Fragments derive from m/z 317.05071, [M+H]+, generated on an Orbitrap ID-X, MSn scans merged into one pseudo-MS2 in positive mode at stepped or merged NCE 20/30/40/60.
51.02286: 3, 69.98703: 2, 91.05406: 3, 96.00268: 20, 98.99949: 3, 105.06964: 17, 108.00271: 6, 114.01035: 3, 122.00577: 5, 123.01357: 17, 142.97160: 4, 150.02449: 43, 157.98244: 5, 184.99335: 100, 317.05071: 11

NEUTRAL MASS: 316.0437
CANDIDATE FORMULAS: C16H13ClN2OS (-0.9 ppm), C14H9FN4O2S (+1.3 ppm), C11H16ClF2O4P (-2.7 ppm), C10H15Cl2F5O (+4.5 ppm); 37 CHNOPSFCl formulas within 5 ppm
FORMULA: C16H13ClN2OS
FRAGMENTS: 184.99335 C7H6ClN2S+, 150.02449 C7H6N2S+, 105.06964 C8H9+
GROUPS: amide; benzene ring; thiazole; aryl chloride
SMILES: O=C(CCc1ccccc1)Nc1nc2ccc(Cl)cc2s1
NAME: N-(6-chloro-1,3-benzothiazol-2-yl)-3-phenylpropanamide
